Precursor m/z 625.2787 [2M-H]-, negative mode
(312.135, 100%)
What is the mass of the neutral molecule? 313.1426. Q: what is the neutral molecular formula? C17H19N3O3. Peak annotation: 312.135 C17H18N3O3-. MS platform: Bruker timsTOF Pro 2. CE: 20 eV. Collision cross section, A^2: 239.5.
